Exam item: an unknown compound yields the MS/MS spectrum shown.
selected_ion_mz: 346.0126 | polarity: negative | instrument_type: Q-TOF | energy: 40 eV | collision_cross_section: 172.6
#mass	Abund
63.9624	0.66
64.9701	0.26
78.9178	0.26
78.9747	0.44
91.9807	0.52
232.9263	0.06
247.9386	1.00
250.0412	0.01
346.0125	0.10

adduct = [M-H]-
formula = C13H18BrNO3S
smiles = O=S(=O)(Cc1ccc(Br)cc1)NCC1(O)CCCC1
